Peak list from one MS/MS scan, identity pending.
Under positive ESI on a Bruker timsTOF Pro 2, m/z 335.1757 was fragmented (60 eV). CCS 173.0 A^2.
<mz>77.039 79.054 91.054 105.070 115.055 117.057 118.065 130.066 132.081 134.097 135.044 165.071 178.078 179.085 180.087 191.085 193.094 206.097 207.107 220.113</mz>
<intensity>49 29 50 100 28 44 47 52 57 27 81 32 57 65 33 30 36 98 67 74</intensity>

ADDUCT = [M+H-H2O]+
FORMULA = C21H24N2O3
SMILES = c1(CO)cccc(CNC(=O)C2CC(=O)N(c3ccccc3CC)C2)c1
